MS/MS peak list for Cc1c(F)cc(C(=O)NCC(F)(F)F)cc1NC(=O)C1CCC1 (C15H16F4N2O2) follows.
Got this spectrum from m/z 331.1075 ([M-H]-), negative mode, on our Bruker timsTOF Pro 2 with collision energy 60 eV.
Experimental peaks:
INTENSE (> 30 %): 124.056 [C7H7FN-], 133.046
MODERATE (5–30 %): 150.035, 176.052 [C10H7FNO-], 177.047 [C9H6FN2O-], 178.067 [C10H9FNO-], 188.038, 189.046, 214.055 [C12H7FN2O-], 215.061
FAINT (≤ 5 %): 104.050 [C7H6N-], 134.042, 148.056 [C9H7FN-], 161.052 [C9H6FN2-], 163.044 [C9H6FNO-], 166.048, 188.051, 204.046, 209.053 [C10H7F2N2O-], 225.048
Ion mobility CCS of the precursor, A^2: 171.8
